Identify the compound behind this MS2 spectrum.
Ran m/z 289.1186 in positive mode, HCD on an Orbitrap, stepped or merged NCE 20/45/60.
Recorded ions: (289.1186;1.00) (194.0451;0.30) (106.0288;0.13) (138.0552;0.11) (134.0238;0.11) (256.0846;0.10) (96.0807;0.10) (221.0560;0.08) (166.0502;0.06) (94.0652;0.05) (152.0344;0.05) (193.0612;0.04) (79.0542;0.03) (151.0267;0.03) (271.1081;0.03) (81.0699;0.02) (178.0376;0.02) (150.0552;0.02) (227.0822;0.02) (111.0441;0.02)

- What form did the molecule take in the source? [M+H]+
- Proposed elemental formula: C15H16N2O4
- SMILES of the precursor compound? CC=C1CC2C(=O)Nc3cc(O)c(OC)cc3C(=O)N2C1
- What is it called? Oxotomaymycin
- Taxonomic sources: Streptomyces achromogenes
